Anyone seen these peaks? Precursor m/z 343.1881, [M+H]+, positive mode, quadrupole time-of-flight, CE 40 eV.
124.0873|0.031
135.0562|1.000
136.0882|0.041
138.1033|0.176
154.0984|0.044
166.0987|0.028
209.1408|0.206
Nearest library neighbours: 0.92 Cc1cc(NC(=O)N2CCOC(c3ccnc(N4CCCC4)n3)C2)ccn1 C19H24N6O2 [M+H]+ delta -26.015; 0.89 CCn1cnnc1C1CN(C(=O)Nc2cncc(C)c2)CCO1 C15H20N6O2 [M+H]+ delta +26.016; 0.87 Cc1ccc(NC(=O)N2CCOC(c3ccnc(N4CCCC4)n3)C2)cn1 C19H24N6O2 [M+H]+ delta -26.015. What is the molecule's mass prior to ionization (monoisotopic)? 342.1804. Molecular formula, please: C17H22N6O2. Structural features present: urea, pyridine, morpholine, pyrimidine. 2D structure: Cc1ccc(NC(=O)N2CCOC(c3ccnc(N(C)C)n3)C2)cn1.
